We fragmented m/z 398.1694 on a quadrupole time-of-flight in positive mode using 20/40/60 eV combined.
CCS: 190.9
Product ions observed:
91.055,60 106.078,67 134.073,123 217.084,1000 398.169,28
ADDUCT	[M+H]+
NEUTRAL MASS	397.1613
PRECURSOR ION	C19H23F3N3O3+
FRAGMENTS	217.084 C11H12F3O+; 91.055 C7H7+
DIAGNOSTIC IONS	91.055 = benzyl/tropylium
FORMULA	C19H22F3N3O3
RDBE	9
GROUPS	amide; benzene ring; trifluoromethyl
SMILES	Cc1cc(CN(C)C(=O)c2nc(C)c(C)[nH]c2=O)cc(C)c1OCC(F)(F)F
